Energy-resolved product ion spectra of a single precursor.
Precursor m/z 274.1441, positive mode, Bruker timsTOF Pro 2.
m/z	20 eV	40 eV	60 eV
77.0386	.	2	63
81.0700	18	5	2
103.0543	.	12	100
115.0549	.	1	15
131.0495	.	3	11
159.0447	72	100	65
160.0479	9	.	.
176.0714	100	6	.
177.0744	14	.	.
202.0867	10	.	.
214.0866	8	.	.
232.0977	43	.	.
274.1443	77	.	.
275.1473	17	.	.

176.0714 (C10H10NO2+) dominates at low energy and 103.0543 (C8H7+) at high energy.
1. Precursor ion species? [M+H]+
2. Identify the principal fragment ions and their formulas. 232.0977 C13H14NO3+, 202.0867 C12H12NO2+, 176.0714 C10H10NO2+, 159.0447 C10H7O2+, 131.0495 C9H7O+, 115.0549 C9H7+, 103.0543 C8H7+, 81.0700 C6H9+
3. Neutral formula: C16H19NO3
4. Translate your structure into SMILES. Cc1c(C(=O)NC2CCOC(C)C2)oc2ccccc12
5. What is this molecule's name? 3-methyl-N-(2-methyloxan-4-yl)-1-benzofuran-2-carboxamide
